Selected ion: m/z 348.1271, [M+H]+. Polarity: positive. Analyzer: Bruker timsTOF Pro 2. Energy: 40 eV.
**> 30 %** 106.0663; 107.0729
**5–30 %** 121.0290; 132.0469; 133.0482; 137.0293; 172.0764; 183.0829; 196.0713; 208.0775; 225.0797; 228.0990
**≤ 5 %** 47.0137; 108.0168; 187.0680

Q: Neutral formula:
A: C18H21NO4S
Q: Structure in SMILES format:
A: CC(C)(C)S(=O)(=O)Cc1cccc(NC(=O)c2ccccc2O)c1
